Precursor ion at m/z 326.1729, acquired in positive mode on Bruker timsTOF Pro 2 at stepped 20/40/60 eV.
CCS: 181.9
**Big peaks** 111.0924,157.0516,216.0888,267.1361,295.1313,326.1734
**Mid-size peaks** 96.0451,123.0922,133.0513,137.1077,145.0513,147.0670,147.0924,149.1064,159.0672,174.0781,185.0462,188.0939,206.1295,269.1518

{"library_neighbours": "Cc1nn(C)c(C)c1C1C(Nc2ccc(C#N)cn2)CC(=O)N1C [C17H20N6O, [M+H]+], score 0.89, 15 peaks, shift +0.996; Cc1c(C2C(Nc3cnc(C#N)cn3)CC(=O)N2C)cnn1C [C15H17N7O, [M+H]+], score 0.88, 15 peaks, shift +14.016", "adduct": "[M+H]+", "formula": "C16H19N7O", "fragments": "295.1313 C15H15N6O+; 267.1361 C14H15N6+; 216.0888 C10H10N5O+; 185.0462 C9H5N4O+; 157.0516 C8H5N4+; 123.0922 C7H11N2+; 111.0924 C6H11N2+; 96.0451 C5H6NO+", "smiles": "Cc1nn(C)c(C)c1C1C(Nc2cnc(C#N)cn2)CC(=O)N1C"}
